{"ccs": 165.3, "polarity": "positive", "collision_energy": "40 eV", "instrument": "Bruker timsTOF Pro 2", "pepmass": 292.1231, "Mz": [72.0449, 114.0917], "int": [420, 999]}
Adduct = [M+H]+
Candidate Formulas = C8H20F2N3O4P (-0.4 ppm), C13H17N5OS (+1.5 ppm), C11H19FN3O3P (+3.5 ppm), C8H17F4N5S (+6.0 ppm); 26 CHNOPSFCl formulas within 10 ppm
Formula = C13H17N5OS
Smiles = CN(C)C(=O)CCCSc1n[nH]c(-c2ccccn2)n1
Name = N,N-dimethyl-4-{[5-(pyridin-2-yl)-1H-1,2,4-triazol-3-yl]sulfanyl}butanamide
